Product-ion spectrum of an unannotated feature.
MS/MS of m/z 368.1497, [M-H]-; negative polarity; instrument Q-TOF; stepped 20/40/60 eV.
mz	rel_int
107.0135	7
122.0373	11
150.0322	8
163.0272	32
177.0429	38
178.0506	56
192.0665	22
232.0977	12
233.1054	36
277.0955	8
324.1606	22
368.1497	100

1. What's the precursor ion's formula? C21H22NO5-
2. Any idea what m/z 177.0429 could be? C9H7NO3-
3. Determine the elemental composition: C21H23NO5
4. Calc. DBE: 11
5. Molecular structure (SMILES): COc1cc(C(=O)N2CCCC(C(=O)O)C2)ccc1OCc1ccccc1
